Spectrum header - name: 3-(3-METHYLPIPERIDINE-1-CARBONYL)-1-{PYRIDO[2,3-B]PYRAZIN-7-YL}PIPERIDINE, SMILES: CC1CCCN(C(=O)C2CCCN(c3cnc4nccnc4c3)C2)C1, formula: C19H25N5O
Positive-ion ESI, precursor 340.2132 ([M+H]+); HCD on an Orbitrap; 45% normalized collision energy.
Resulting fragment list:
55.054 | 0.15; 70.065 | 0.06; 83.085 | 0.16; 84.081 | 0.08; 98.096 | 0.09; 100.112 | 0.36; 110.096 | 0.21; 126.091 | 0.34; 154.123 | 0.06; 194.128 | 0.21; 213.113 | 1.00; 215.129 | 0.10; 241.108 | 0.24; 243.124 | 0.07; 256.144 | 0.26; 340.213 | 0.57
